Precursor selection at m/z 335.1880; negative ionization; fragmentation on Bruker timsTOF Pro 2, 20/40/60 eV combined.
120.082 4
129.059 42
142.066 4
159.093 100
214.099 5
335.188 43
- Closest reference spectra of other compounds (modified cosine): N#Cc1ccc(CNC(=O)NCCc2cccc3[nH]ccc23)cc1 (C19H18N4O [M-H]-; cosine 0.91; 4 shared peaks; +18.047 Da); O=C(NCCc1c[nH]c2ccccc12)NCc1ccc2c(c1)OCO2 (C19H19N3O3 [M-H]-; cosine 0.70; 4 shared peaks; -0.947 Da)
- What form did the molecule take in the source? [M-H]-
- Molecular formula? C20H24N4O
- Functional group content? urea, benzene ring, pyridine, indole
- Compound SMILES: CC(C)(CNC(=O)NCCc1cccc2[nH]ccc12)c1ccncc1
- What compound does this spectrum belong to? 3-[2-(1H-indol-4-yl)ethyl]-1-[2-methyl-2-(pyridin-4-yl)propyl]urea
